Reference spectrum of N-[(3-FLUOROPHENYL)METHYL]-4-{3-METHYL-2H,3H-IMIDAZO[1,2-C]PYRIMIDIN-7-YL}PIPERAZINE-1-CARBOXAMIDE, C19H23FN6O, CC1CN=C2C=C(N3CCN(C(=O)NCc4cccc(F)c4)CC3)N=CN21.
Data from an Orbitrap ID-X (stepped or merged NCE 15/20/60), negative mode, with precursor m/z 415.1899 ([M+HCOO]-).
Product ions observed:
Tall, >30% | 44.998
Medium, 5-30% | 218.140 [C11H16N5-], 369.183 [C19H22FN6O-]
